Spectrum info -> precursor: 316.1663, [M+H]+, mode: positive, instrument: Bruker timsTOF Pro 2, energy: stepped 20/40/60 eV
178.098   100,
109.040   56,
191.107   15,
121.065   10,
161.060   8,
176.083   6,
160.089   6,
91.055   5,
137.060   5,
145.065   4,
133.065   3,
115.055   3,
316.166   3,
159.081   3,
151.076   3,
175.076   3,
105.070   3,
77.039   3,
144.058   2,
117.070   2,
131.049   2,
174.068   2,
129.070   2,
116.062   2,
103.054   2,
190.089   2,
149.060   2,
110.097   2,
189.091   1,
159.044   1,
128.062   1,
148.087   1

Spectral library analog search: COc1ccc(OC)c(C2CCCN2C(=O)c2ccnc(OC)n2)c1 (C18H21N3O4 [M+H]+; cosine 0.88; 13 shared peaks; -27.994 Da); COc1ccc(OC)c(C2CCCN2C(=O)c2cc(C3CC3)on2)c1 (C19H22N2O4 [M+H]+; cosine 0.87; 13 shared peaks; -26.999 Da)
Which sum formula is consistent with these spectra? C17H21N3O3
Loss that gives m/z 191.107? C5H7N3O
Is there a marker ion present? 91.055 = benzyl/tropylium
Translate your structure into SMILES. COc1ccc(C2CCCN2c2nc(C3CC3)no2)c(OC)c1
